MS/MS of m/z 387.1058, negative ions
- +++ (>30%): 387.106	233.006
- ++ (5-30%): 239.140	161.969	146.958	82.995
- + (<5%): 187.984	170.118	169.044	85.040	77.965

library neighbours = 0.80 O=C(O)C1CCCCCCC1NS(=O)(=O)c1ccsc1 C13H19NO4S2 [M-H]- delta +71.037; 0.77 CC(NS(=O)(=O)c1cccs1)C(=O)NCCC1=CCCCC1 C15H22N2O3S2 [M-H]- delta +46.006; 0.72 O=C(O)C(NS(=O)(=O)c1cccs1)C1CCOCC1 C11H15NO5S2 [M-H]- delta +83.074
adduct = [M-H]-
neutral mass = 388.1127
candidate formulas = C12H21FN2O11 (+0.4 ppm), C16H24N2O5S2 (+1.1 ppm), C21H18F2O5 (+2.2 ppm), C20H16N6OS (+6.3 ppm); 161 CHNOPSFCl formulas within 10 ppm
formula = C16H24N2O5S2
smiles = CC(NS(=O)(=O)c1cccs1)C(=O)NC1CCCCCCC1C(=O)O
instrument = Bruker timsTOF Pro 2
collision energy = stepped 20/40/60 eV
ccs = 184.8
